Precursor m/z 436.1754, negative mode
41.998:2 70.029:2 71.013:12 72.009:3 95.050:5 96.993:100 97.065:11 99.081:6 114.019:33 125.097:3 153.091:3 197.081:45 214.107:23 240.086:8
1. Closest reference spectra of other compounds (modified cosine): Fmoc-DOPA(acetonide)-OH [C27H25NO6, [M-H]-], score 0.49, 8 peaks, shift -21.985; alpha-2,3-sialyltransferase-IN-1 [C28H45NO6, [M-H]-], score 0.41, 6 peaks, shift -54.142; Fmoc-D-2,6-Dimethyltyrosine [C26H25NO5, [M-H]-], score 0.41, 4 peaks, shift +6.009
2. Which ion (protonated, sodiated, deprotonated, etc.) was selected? [M-H]-
3. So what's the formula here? C25H27NO6
4. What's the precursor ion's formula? C25H26NO6-
5. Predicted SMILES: O=C(CC(NC(=O)OCC1c2ccccc2-c2ccccc21)C(=O)O)OC1CCCCC1
6. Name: Fmoc-Asp(OcHex)-OH
7. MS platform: Orbitrap ID-X, MSn scans merged into one pseudo-MS2
8. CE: merged NCE 15/20/40/60
